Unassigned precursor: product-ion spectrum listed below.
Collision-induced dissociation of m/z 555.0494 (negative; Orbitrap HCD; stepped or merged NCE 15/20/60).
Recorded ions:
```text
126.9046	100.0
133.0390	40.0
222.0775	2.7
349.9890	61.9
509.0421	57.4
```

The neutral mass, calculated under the [M+HCOO]- assumption, is 555.0494 - 44.9982 = 510.0512 Da.
The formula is C18H19IN6O4 (-0.1 ppm, RDBE 12).
Interpretation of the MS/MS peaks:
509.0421 C18H18IN6O4-, loss of formic acid from the adduct (CH2O2)
133.0390 C5H3N5-, loss of C14H17INO6
126.9046 I-, loss of C19H20N6O6; iodide
Putative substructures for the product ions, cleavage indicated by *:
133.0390 *Nc1ncnc2c1ncn2*
Chemical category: Purine nucleosides
Here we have Ib-meca, C18H19IN6O4, whose SMILES is CNC(=O)C1OC(n2cnc3c(NCc4cccc(I)c4)ncnc32)C(O)C1O.
